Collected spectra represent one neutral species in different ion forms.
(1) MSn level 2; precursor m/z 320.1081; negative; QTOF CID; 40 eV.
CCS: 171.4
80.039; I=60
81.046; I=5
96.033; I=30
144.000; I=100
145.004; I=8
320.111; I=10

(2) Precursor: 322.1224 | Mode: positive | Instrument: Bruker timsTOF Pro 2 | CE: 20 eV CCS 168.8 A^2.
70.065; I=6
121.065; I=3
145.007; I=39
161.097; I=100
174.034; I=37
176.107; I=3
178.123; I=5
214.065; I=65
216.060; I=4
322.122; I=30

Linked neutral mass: 321.1154 from 320.1081 as [M-H]-, 321.1151 from 322.1224 as [M+H]+
Top-ranked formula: C15H19N3O3S. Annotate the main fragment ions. from the [M-H]- precursor, 144.000 C4H4N2O2S-; 80.039 C4H4N2-. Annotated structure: COc1ccccc1C1CCN(S(=O)(=O)c2cn[nH]c2C)C1.
